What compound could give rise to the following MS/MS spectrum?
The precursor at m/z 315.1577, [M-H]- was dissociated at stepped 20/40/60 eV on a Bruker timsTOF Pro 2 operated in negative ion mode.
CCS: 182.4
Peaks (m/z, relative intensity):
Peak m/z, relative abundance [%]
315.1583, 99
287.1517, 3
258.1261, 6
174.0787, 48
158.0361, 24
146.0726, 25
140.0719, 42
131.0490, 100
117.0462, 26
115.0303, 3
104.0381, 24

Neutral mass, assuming [M-H]-: 315.1577 + 1.0073 = 316.1650 Da.
Note: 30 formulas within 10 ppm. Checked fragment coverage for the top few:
C15H20N6O2 +0.6 ppm, 98%
C12H21FN6O3 -3.0 ppm, 74%
C10H21ClN10 +3.3 ppm, 58%
C13H25N4O3P -4.6 ppm, 74%
C13H19F3N6 +8.4 ppm, 75%
C13H19F3N6 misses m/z 140.0719; C15H20N6O2 gets it as C7H10NO2-.
C15H20N6O2 was retained as the molecular formula: +0.6 ppm, RDBE 9, best fragment agreement.
Fragment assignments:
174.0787 C8H8N5-, loss of C7H11NO2
140.0719 C7H10NO2-, loss of C8H9N5
117.0462 C7H5N2-, loss of C8H14N4O2
Final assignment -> 2,2-dimethyl-N-({[3-(1-methyl-1H-1,2,3,4-tetrazol-5-yl)phenyl]carbamoyl}methyl)propanamide, C15H20N6O2, Cn1nnnc1-c1cccc(NC(=O)CNC(=O)C(C)(C)C)c1
